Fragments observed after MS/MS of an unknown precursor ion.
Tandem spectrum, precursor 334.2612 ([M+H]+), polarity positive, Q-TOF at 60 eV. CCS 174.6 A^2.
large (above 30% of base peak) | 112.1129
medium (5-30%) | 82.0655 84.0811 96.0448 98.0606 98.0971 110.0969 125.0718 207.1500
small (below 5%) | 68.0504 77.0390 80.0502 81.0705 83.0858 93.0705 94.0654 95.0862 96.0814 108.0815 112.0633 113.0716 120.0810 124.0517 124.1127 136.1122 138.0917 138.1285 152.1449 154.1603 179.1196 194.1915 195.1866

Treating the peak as [M+H]+ leaves a neutral of 334.2612 - 1.0073 = 333.2539 Da.
Candidates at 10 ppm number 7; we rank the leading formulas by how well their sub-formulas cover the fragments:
C18H31N5O +3.2 ppm, 99%
C15H32FN5O2 -0.2 ppm, 79%
C16H36N3O2P -1.8 ppm, 77%
C15H35N5OS -6.9 ppm, 77%
Fragment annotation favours C18H31N5O, with a +3.2 ppm error and RDBE of 6.
Can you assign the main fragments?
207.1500 C12H19N2O+, loss of C6H13N3
112.1129 C7H14N+, loss of C11H18N4O
110.0969 C7H12N+, loss of C11H20N4O
98.0971 C6H12N+, loss of C12H20N4O
96.0448 C5H6NO+, loss of C13H26N4
84.0811 C5H10N+, loss of C13H22N4O; tetrahydropyridinium (piperidine type)
82.0655 C5H8N+, loss of C13H24N4O
Explained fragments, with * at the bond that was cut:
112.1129 *CN1CCCCC1C
110.0969 *CN1CCCCC1C
98.0971 *N1CCCCC1C
Output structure CC1CCCCN1CCC1CCN(C(=O)Cc2cnnn2C)CC1, formula C18H31N5O.
Caveat: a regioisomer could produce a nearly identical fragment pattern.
